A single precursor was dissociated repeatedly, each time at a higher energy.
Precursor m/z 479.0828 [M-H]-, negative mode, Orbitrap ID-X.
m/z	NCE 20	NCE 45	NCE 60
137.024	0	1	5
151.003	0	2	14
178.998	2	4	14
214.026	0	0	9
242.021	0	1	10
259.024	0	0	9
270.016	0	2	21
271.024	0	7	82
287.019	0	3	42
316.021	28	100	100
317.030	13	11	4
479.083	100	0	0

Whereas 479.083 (C21H19O13-) is the most intense fragment under gentle conditions, 316.021 (C15H8O8-) prevails under harsh ones.
{"fragments": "317.030 C15H9O8-, 316.021 C15H8O8-, 287.019 C14H7O7-, 271.024 C14H7O6-, 270.016 C14H6O6-, 151.003 C7H3O4-", "formula": "C21H20O13", "class": "Phenylpropanoids and polyketides > Flavonoids > Flavonoid glycosides", "np_class": "Shikimates and Phenylpropanoids > Flavonoids > Flavonols", "smiles": "Oc1cc(-c2oc3cc(O)cc(O)c3c(=O)c2OC2OC(CO)C(O)C(O)C2O)cc(O)c1O", "name": "myricetin-3-O-hexoside", "reported_from": "Betula pubescens, Betula pendula, Vitis vinifera, among others"}
